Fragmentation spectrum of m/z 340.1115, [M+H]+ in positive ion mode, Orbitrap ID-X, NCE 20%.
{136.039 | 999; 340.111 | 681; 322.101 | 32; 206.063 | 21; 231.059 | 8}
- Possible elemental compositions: C18H17N3O2S (+0.2 ppm), C15H18FN3O3S (-3.1 ppm), C13H12F3N7O (-3.9 ppm), C7H20ClF2N7O2S (-4.0 ppm), C16H22NO3PS (-4.7 ppm); 38 CHNOPSFCl formulas within 5 ppm
- Give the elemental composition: C18H17N3O2S
- Structure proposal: c1(-c2ccc(C)cc2)nc(NC(=O)c2ccc(=O)n(C)c2)sc1C
